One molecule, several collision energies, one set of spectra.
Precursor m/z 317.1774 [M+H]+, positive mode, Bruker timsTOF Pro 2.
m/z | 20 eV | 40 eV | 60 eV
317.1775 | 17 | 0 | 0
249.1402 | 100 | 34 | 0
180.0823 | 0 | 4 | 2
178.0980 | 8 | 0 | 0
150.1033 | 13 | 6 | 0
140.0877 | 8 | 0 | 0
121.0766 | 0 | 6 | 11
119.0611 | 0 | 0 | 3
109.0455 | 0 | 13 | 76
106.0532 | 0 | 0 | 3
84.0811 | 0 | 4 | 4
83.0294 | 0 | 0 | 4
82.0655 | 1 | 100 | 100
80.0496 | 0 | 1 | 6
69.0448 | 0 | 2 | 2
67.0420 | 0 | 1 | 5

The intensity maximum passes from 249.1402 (C14H18FN2O+) at low energy to 82.0655 (C5H8N+) at high energy.
{"fragments": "249.1402 C14H18FN2O+; 109.0455 C7H6F+; 82.0655 C5H8N+", "formula": "C17H21FN4O", "smiles": "CN(Cc1ccccc1F)C(=O)CN1CCCC1c1ncc[nH]1", "name": "N-[(2-fluorophenyl)methyl]-2-[2-(1H-imidazol-2-yl)pyrrolidin-1-yl]-N-methylacetamide"}
